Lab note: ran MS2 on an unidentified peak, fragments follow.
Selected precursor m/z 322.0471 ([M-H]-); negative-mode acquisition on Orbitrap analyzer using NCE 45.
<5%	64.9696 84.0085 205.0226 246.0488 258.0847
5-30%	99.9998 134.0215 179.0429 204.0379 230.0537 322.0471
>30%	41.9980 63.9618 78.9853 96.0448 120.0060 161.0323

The [M-H]- assignment implies a neutral mass of 322.0471 + 1.0073 = 323.0544 Da.
Candidate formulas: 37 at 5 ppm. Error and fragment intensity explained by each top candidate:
C15H15FNO2PS -0.4 ppm, 91%
C14H11F2N3O2S +1.2 ppm, 91%
C7H19FN3O4PS2 +1.6 ppm, 91%
C11H12F3N3O3S -2.4 ppm, 95%
Assigned: C11H12F3N3O3S; ppm error -2.4; rings + double bonds 6.
Assign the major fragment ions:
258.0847 C11H11F3N3O-, loss of sulfur dioxide (O2S)
230.0537 C9H7F3N3O-, loss of C2H4O2S
96.0448 C5H6NO-, loss of C6H5F3N2O2S
78.9853 CH3O2S-, loss of C10H8F3N3O
63.9618 O2S-, loss of C11H11F3N3O
41.9980 CNO-, loss of C10H11F3N2O2S; cyanate
Observed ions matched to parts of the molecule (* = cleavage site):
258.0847 *CCC(C*)NC(=O)c1cc(C(F)(F)F)nc(C)n1
Everything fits Cc1nc(C(=O)NC2CCS(=O)(=O)C2)cc(C(F)(F)F)n1, a C11H12F3N3O3S molecule.
